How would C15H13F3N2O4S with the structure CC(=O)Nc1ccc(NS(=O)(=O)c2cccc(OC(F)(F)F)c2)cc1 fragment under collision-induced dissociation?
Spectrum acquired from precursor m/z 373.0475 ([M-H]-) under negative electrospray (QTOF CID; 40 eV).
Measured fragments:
TALL (30-100%)	84.9900 [CF3O-], 149.0719 [C8H9N2O-], 180.0689, 224.9831, 373.0467 [C15H12F3N2O4S-]
MEDIUM (5-30%)	148.0644 [C8H8N2O-], 181.0762, 197.0715, 223.0875, 244.0305, 261.0339 [C12H9N2O3S-], 287.0485 [C14H11N2O3S-], 309.0843, 330.0286 [C13H9F3N2O3S-]
SHORT (0-5%)	90.0341 [C6H4N-], 106.0530, 207.0553, 222.0792, 243.0936, 307.0553 [C14H12FN2O3S-]
Collision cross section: 180.0
